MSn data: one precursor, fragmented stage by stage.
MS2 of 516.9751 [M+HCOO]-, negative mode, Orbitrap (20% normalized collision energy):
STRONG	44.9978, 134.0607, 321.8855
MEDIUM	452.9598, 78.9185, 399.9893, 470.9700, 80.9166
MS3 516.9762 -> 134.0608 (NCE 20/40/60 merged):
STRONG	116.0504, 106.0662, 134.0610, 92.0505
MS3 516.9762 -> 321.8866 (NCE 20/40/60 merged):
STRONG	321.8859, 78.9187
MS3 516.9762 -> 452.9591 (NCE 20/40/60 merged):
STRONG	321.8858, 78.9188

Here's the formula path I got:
C22H19Br2N2O3- -(C14H11Br2NO2)-> C8H8NO-
C22H19Br2N2O3- -(C10H13NO3)-> C12H6Br2N-
C22H19Br2N2O3- -(CH4O3)-> C21H15Br2N2-
State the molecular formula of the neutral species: C21H18Br2N2O
Elucidated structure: OC(CNc1ccccc1)Cn1c2ccc(Br)cc2c2cc(Br)ccc21
Any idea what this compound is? P7C3
